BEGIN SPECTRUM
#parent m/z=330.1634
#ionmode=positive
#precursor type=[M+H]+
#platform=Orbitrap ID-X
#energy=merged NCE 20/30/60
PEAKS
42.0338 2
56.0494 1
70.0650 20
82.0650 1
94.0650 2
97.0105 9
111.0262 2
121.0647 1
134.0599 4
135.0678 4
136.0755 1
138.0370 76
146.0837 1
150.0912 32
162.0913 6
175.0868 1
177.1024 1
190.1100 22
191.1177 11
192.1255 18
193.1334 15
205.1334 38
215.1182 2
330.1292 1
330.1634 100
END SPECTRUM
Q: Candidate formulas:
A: C18H23N3OS (-0.2 ppm), C10H19N9O4 (+0.4 ppm), C8H21F2N9OS (+1.0 ppm), C15H24FN3O2S (-3.7 ppm), C13H23F4N3S (+3.8 ppm); 17 CHNOPSFCl formulas within 5 ppm
Q: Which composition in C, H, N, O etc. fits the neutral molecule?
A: C18H23N3OS
Q: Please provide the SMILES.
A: COc1ccccc1N1CCN(Cc2nc3c(s2)CCC3)CC1
Q: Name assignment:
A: 1-({4H,5H,6H-cyclopenta[d][1,3]thiazol-2-yl}methyl)-4-(2-methoxyphenyl)piperazine
